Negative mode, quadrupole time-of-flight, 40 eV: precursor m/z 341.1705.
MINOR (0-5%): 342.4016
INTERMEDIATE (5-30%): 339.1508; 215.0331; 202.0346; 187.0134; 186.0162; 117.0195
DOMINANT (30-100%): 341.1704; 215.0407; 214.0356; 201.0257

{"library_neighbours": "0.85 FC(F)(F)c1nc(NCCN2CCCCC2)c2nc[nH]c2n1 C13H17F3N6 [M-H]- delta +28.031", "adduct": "[M-H]-", "formula": "C15H21F3N6", "precursor_ion": "C15H20F3N6-", "fragments": "202.0346 C6H3F3N5-, 117.0195 C5HN4-", "groups": "tertiary amine; piperidine; imidazole; pyrimidine; trifluoromethyl", "smiles": "c12nc[nH]c1nc(C(F)(F)F)nc2NCCN1CCCCC1CC"}
